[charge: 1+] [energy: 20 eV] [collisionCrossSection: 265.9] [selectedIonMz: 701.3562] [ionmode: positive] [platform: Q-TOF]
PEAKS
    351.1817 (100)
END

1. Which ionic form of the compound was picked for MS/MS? [2M+H]+
2. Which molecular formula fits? C20H22N4O2
3. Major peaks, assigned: 351.1817 C20H23N4O2+
4. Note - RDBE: 12
